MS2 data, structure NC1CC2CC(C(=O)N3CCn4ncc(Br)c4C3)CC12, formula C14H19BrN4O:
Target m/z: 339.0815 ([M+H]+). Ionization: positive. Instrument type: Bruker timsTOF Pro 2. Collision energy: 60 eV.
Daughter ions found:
BIG PEAKS, >30%: 120.056; 77.039; 121.064; 172.972; 91.055; 149.059; 95.061
MID-SIZE PEAKS, 5-30%: 158.956; 105.046; 107.061; 184.972; 143.945; 93.071; 94.053; 108.033; 106.053; 80.038; 199.983; 157.961; 79.054
